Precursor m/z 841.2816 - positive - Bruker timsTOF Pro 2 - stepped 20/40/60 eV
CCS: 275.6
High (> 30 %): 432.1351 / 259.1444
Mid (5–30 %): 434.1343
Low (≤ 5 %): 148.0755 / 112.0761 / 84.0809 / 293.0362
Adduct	[2M+Na]+
Neutral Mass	409.1460
Formula	C22H23N3O3S
Fragments	432.1351 C22H23N3NaO3S+, 259.1444 C15H19N2O2+, 148.0755 C9H10NO+, 112.0761 C6H10NO+
Smiles	O=C(C1CN(Cc2cc(-c3cccs3)on2)c2ccccc2O1)N1CCCCC1
Name	2-(piperidine-1-carbonyl)-4-{[5-(thiophen-2-yl)-1,2-oxazol-3-yl]methyl}-3,4-dihydro-2H-1,4-benzoxazine
